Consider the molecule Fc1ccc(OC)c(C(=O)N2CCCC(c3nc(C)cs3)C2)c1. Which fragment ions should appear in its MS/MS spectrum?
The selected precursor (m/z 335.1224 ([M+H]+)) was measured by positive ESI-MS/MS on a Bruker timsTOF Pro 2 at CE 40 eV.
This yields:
weak, up to 5%: [97.045 [C6H6F+],110.016 [C6H3FO+],138.012 [C7H3FO2+]]
medium, 5 to 30%: [95.029 [C6H4F+],166.069 [C9H12NS+]]
strong, over 30%: [153.035 [C8H6FO2+]]
